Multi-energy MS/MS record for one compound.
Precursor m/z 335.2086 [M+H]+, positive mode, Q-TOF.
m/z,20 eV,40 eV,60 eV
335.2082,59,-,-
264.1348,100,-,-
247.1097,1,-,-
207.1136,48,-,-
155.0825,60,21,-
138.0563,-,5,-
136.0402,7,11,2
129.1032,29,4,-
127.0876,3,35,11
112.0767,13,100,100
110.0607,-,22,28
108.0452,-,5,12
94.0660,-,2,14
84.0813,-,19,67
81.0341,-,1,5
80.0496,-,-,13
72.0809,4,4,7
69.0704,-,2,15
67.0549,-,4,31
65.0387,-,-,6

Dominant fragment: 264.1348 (C13H18N3O3+) at low energy, 112.0767 (C6H10NO+) at high energy.
For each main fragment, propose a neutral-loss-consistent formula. 264.1348 C13H18N3O3+; 207.1136 C11H15N2O2+; 155.0825 C7H11N2O2+; 136.0402 C7H6NO2+; 129.1032 C6H13N2O+; 127.0876 C6H11N2O+; 112.0767 C6H10NO+; 110.0607 C6H8NO+
Which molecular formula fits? C17H26N4O3
Which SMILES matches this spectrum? N1(C(CNC(=O)N2CCC(C(N)=O)CC2)c2ccco2)CCCC1
Best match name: N1-[2-(furan-2-yl)-2-(pyrrolidin-1-yl)ethyl]piperidine-1,4-dicarboxamide
